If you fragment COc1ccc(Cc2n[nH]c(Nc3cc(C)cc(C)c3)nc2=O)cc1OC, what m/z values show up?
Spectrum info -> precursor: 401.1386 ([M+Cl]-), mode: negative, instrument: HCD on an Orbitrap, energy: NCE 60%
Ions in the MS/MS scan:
strong (>30%): 145.0761
medium (5-30%): 41.9979 44.9975 146.0236 147.0316 335.1135 349.1292
weak (<5%): 133.0285 161.0230 175.0502 187.0374 228.1002 292.1079 321.1345
